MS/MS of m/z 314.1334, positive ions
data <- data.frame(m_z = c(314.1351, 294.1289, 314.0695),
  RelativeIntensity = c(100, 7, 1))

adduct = [M+H]+
formula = C14H20FN3O2S
smiles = O=S(=O)(c1ccnc(N2CCCC(F)C2)c1)N1CCCC1
instrument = Orbitrap ID-X
collision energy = NCE 20
